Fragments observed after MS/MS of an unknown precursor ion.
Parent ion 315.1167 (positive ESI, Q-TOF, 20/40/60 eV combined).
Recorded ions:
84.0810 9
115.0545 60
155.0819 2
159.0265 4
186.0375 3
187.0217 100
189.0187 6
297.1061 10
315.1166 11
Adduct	[M+H]+
Neutral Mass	314.1089
Precursor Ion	C17H19N2O2S+
Formula	C17H18N2O2S
Rdbe	10
Groups	amide, lactam, benzene ring, thiophene
Smiles	c1cccc(-c2csc(C(=O)NC3CCCCNC3=O)c2)c1
